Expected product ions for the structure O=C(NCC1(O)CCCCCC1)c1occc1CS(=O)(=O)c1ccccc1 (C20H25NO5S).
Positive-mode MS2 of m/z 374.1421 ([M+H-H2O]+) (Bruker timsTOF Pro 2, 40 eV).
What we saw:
#mass/charge,RelativeIntensity,Annotation
67.0544,0.24,C5H7+
81.0335,0.15,C5H5O+
81.0698,0.09,C6H9+
97.0108,0.09,C5H5S+
109.0290,0.32,C6H5O2+
109.1014,0.37,C8H13+
124.0398,0.87,C6H6NO2+
125.0061,1.00,C6H5OS+
127.0020,0.05,
129.0706,0.17,
136.0399,0.33,C7H6NO2+
157.0655,0.54,
185.0603,0.83,
204.1387,0.08,C13H18NO+
232.1332,0.11,C14H18NO2+
249.0222,0.38,C12H9O4S+
CCS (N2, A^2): 189.7
